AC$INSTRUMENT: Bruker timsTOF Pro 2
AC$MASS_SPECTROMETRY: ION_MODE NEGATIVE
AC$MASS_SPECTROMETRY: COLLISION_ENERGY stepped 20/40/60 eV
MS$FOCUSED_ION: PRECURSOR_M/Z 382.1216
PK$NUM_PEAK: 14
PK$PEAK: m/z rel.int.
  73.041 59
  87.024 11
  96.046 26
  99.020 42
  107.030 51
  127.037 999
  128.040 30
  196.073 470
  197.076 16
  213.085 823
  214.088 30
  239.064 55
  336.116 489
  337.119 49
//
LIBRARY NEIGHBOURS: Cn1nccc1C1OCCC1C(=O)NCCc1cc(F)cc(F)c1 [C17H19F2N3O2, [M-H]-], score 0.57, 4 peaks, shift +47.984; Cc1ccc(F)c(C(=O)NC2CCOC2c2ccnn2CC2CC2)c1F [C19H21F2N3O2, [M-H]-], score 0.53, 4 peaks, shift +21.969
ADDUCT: [M+HCOO]-
NEUTRAL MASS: 337.1238
CANDIDATE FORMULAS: C16H17F2N3O3 (-1.2 ppm), C11H23F3NO5P (-9.5 ppm), C18H24ClNOS (-9.8 ppm); 62 CHNOPSFCl formulas within 10 ppm
FORMULA: C16H17F2N3O3
FRAGMENTS: 336.116 C16H16F2N3O3-; 239.064 C11H9F2N2O2-; 213.085 C10H11F2N2O-; 196.073 C8H10N3O3-; 127.037 C7H5F2-; 107.030 C7H4F-; 99.020 C3H3N2O2-; 73.041 C2H5N2O-
NEUTRAL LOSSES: CH2O2 (formic acid from the adduct) to 336.116
GROUPS: amide, urea, benzene ring, furan, aryl fluoride
SMILES: o1cccc1CNC(=O)NCC(=O)NCCc1cc(F)cc(F)c1
